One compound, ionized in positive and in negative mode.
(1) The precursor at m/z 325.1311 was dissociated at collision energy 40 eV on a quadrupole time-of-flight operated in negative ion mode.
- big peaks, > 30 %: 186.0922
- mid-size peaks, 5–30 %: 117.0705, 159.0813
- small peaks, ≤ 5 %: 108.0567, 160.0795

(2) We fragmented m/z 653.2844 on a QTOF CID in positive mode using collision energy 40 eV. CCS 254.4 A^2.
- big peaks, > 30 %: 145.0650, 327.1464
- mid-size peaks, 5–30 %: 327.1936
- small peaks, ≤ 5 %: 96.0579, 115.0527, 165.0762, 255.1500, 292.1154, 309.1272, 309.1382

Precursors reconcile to 326.1384 from 325.1311 as [M-H]-, 326.1386 from 653.2844 as [2M+H]+.
What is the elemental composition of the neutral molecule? C17H18N4O3
What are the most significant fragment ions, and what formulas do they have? from the [2M+H]+ precursor, 327.1464 C17H19N4O3+, 145.0650 C10H9O+
Identify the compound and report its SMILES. c12c(cccc1C(=O)N1Cc3nnc(C)n3CC1C(=O)O)CCC2
